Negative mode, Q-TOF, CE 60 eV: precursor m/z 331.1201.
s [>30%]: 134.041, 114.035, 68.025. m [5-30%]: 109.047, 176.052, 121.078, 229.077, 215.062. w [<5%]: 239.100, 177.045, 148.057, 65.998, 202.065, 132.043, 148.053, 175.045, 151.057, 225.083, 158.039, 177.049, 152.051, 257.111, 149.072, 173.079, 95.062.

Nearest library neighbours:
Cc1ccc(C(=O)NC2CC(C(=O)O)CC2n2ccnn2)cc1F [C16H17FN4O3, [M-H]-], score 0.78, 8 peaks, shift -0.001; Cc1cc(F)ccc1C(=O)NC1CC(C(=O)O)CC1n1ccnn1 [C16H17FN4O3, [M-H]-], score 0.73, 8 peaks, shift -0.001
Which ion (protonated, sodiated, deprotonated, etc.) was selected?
[M-H]-
Top-ranked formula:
C16H17FN4O3
Precursor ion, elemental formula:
C16H16FN4O3-
Assigned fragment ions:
134.041 C8H5FN-, 114.035 C8H4N-, 68.025 C2H2N3-
Which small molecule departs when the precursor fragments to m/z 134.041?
C8H11N3O3
Compound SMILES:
Cc1cc(C(=O)NC2CC(C(=O)O)CC2n2ccnn2)ccc1F
